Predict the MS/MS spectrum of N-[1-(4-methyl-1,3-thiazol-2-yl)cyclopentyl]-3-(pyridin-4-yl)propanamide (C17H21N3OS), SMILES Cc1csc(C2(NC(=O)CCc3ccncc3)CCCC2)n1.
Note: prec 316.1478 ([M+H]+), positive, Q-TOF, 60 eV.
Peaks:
# abundant, above 30% of base peak
100.0224 [C4H6NS+]	106.0661 [C7H8N+]	112.0226 [C5H6NS+]	138.0378 [C7H8NS+]	164.0538 [C9H10NS+]	166.0693 [C9H12NS+]
# less abundant, 5-30%
73.0119	132.0818	137.0303 [C7H7NS+]	150.0380 [C8H8NS+]	151.0452 [C8H9NS+]
# low abundance, below 5%
77.0397 [C6H5+]
CCS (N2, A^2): 169.9
